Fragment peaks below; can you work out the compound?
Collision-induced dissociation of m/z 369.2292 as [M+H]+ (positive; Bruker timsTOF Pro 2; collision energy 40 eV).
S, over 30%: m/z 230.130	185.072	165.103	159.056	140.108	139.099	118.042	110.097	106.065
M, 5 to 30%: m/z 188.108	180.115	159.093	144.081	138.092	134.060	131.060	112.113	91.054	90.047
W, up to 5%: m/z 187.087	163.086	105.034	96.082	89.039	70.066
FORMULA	C21H28N4O2
SMILES	c1cc(-c2nc(C3CN4CCCCC4CO3)no2)ccc1CN1CCCC1
